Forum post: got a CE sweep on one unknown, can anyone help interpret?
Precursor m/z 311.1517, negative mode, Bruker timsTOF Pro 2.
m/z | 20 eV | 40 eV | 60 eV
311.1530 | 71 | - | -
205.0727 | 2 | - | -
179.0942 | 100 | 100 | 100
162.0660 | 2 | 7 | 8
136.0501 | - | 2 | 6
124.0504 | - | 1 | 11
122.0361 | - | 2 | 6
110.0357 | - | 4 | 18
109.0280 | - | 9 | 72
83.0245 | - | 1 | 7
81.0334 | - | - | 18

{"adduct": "[M-H]-", "formula": "C17H20N4O2", "smiles": "Cc1ccc(CC(=O)NC2CCN(c3ncc[nH]c3=O)C2)cc1"}
